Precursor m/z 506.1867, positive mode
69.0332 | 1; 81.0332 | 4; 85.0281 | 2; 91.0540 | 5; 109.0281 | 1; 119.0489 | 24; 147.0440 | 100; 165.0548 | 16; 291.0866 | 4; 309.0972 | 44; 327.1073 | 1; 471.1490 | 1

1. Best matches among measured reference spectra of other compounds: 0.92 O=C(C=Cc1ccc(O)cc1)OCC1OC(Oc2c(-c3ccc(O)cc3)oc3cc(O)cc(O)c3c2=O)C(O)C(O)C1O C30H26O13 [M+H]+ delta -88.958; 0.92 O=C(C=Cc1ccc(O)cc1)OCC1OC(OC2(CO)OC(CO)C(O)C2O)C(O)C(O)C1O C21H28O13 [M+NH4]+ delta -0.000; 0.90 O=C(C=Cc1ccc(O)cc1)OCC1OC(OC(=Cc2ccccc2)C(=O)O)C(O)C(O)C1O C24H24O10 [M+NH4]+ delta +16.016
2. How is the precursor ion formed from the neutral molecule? [M+NH4]+
3. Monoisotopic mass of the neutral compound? 488.1530
4. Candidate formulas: C21H28O13 (-0.2 ppm), C12H27F3N6O9S (+3.4 ppm), C20H24ClF3N6O3 (-4.5 ppm), C29H26FO4P (-4.9 ppm); 201 CHNOPSFCl formulas within 5 ppm
5. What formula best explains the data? C21H28O13
6. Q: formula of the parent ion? C21H32NO13+
7. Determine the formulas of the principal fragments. 309.0972 C15H17O7+; 291.0866 C15H15O6+; 165.0548 C9H9O3+; 147.0440 C9H7O2+; 119.0489 C8H7O+; 91.0540 C7H7+; 81.0332 C5H5O+
8. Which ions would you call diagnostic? 147.0440 = coumaroyl acylium, 91.0540 = benzyl/tropylium
9. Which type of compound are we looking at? Hydroxycinnamic acids and derivatives
10. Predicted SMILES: O=C(C=Cc1ccc(O)cc1)OCC1OC(O)C(OC2OC(CO)C(O)C(O)C2O)C(O)C1O
11. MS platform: Orbitrap ID-X
12. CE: stepped or merged NCE 15/20/60
